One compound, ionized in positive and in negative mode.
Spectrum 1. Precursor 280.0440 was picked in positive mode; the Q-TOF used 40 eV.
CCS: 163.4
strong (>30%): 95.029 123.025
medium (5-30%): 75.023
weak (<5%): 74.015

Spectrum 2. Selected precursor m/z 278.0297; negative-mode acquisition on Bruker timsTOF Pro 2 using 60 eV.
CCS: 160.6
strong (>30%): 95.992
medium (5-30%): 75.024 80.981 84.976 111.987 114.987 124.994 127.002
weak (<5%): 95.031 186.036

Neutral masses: 279.0367 from 280.0440 as [M+H]+; 279.0370 from 278.0297 as [M-H]-.
Formula: C13H10FNO3S
Fragments: from the [M-H]- precursor, 124.994 C5H3NOS-, 111.987 C4H2NOS-, 95.992 C4H2NS-, 80.981 C4HS-, 75.024 C6H3-
Smiles: COC(=O)c1csc(NC(=O)c2cccc(F)c2)c1
